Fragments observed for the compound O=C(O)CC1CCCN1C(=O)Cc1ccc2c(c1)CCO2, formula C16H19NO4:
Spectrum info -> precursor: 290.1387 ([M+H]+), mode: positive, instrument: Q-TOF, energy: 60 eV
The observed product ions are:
(133.065 100) C9H9O+
(105.070 30) C8H9+
(77.039 16) C6H5+
(79.054 14) C6H7+
(103.055 13) C8H7+
(70.065 9) C4H8N+
(115.055 4) C9H7+
